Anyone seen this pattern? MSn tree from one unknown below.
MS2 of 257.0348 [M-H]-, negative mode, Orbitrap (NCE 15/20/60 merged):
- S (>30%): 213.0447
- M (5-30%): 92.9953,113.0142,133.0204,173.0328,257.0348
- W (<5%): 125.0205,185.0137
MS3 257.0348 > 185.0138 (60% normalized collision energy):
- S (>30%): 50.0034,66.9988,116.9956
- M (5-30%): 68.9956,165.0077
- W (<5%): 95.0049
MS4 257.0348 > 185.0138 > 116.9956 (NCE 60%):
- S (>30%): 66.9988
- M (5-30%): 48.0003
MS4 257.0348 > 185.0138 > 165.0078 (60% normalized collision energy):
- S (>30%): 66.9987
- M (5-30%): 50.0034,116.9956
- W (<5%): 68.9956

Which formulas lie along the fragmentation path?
C8H6F5N2O2- -(C3H4O2)-> C5H2F5N2- -(FH)-> C5HF4N2-
Q: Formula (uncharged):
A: C8H7F5N2O2
Q: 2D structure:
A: CCn1nc(C(F)(F)F)c(C(=O)O)c1C(F)F
Q: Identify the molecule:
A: 5-(difluoromethyl)-1-ethyl-3-(trifluoromethyl)-1H-pyrazole-4-carboxylic acid
